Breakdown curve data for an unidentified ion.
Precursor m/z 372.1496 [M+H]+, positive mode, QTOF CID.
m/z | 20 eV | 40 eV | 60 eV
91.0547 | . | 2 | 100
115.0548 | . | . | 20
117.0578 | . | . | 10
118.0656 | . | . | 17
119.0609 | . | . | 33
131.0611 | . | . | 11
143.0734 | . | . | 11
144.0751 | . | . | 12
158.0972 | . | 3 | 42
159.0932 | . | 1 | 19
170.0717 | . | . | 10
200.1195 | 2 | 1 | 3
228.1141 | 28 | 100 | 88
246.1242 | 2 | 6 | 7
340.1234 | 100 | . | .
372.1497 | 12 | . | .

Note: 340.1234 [C17H18N5OS+] is the top peak at low CE, replaced by 91.0547 [C7H7+] once the energy is high.
Formula: C18H21N5O2S
Smiles: COCc1csc(NC(=O)c2nc(C)n(-c3ccccc3C(C)C)n2)n1
Name: N-[4-(methoxymethyl)-1,3-thiazol-2-yl]-5-methyl-1-[2-(propan-2-yl)phenyl]-1H-1,2,4-triazole-3-carboxamide
